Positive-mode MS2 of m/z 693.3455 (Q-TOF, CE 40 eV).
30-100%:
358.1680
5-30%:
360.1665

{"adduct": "[2M+Na]+", "formula": "C16H25N5OS"}
